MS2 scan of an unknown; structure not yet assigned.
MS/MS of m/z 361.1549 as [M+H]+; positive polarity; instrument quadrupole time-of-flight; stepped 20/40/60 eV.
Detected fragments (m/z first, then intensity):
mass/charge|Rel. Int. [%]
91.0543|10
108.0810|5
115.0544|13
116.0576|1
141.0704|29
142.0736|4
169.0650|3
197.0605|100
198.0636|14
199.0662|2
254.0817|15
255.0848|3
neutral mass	360.1474
precursor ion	C22H21N2O3+
fragments	254.0817 C15H12NO3+; 197.0605 C13H9O2+; 141.0704 C11H9+
diagnostic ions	91.0543 = benzyl/tropylium
formula	C22H20N2O3
rdbe	14
groups	amide; benzene ring
smiles	c1cccc(CNC(=O)CNC(=O)c2ccc(Oc3ccccc3)cc2)c1
